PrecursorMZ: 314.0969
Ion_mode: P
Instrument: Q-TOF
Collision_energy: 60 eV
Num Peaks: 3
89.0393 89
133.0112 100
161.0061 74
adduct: [M+H]+
candidate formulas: C16H15N3O2S (+3.6 ppm), C13H13F2N3O4 (+7.1 ppm), C21H15NS (-9.3 ppm), C10H20NO8P (-9.7 ppm); 54 CHNOPSFCl formulas within 10 ppm
formula: C16H15N3O2S
fragments: 161.0061 C9H5OS+, 133.0112 C8H5S+
name: 1-(1-benzothiophene-2-carbonyl)-2-(1,2,4-oxadiazol-3-yl)piperidine
smiles: O=C(c1cc2ccccc2s1)N1CCCCC1c1ncon1
